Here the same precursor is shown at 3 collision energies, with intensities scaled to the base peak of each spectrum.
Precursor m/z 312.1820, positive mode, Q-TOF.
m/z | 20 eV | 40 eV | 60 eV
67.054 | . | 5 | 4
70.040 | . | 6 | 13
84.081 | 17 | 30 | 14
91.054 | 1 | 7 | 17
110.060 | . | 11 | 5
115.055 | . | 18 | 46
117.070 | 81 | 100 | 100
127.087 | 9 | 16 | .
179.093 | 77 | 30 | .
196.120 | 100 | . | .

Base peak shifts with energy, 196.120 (C8H14N5O+) first, then 117.070 (C9H9+) at the top of the ramp.
ADDUCT: [M+H]+
FRAGMENTS: 196.120 C8H14N5O+, 179.093 C8H11N4O+, 127.087 C6H11N2O+, 117.070 C9H9+, 115.055 C9H7+, 110.060 C6H8NO+, 91.054 C7H7+, 84.081 C5H10N+
FORMULA: C17H21N5O
SMILES: O=C(NC1CCc2ccccc21)N1CCC(n2cncn2)CC1
